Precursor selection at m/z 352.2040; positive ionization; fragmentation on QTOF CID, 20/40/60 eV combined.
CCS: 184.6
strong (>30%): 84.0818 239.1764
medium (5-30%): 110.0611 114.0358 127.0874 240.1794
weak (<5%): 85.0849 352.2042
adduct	[M+H]+
neutral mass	351.1958
precursor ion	C18H27FN3O3+
fragments	127.0874 C6H11N2O+, 114.0358 C5H5FNO+, 84.0818 C5H10N+
diagnostic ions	84.0818 = tetrahydropyridinium (piperidine type)
formula	C18H26FN3O3
rdbe	7
groups	urea, pyridine, piperidine, aryl fluoride
smiles	c1ccnc(OC2CCN(C(=O)NC3CCOC(CC)C3)CC2)c1F
